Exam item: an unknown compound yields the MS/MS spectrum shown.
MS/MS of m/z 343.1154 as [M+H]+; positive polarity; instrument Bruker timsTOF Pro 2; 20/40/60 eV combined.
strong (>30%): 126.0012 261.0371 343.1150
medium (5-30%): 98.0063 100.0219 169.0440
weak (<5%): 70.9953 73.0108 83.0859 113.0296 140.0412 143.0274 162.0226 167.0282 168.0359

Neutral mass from [M+H]+: 343.1154 - 1.0073 = 342.1081 Da.
Neutral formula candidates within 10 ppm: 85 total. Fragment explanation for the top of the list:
C10H17F3N6O2S -1.3 ppm, 98%
C13H16F2N6OS +2.0 ppm, 100%
C15H22N2O3S2 +2.7 ppm, 100%
C11H21F2N4O2PS -2.8 ppm, 100%
C11H18F3N4O3P +3.7 ppm, 98%
Fragment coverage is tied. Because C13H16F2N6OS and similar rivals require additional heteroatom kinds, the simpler C15H22N2O3S2 is chosen (+2.7 ppm; RDBE 6).
Candidate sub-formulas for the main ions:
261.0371 C9H13N2O3S2+, loss of C6H10
169.0440 C7H9N2OS+, loss of C8H14O2S
168.0359 C7H8N2OS+, loss of C8H15O2S
162.0226 C5H8NO3S+, loss of C10H15NS
126.0012 C5H4NOS+, loss of C10H19NO2S
100.0219 C4H6NS+, loss of C11H17NO3S
98.0063 C4H4NS+, loss of C11H19NO3S
Substructures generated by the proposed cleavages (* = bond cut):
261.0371 *N(C(=O)c1scnc1C)C1CCS(=O)(=O)C1
162.0226 *C(=O)N(*)C1CCS(=O)(=O)C1
126.0012 *C(=O)c1scnc1C
100.0219 *c1scnc1C
Final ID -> O=S1(=O)CCC(N(C(=O)c2scnc2C)C2CCCCC2)C1 | C15H22N2O3S2
